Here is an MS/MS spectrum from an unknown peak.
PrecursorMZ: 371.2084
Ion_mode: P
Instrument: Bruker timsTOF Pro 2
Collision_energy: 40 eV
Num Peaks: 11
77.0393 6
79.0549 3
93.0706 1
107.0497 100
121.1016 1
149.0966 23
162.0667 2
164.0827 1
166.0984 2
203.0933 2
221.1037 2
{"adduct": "[M+H]+", "neutral_mass": "370.2005", "fragments": "149.0966 C10H13O+, 107.0497 C7H7O+, 79.0549 C6H7+, 77.0393 C6H5+", "diagnostic_ions": "77.0393 = phenyl", "formula": "C20H26N4O3", "rdbe": "10", "smiles": "CC(C)Oc1cccc(CN(C)C(=O)c2ccnc(N3CCOCC3)n2)c1"}
